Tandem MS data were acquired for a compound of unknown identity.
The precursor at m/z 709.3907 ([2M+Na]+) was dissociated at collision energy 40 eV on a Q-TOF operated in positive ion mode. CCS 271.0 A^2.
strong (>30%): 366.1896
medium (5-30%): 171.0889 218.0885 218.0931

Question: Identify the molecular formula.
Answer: C18H25N5O2
Question: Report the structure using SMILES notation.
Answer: COCCn1nc(C)c(NC(=O)NC2CCCc3cccnc32)c1C
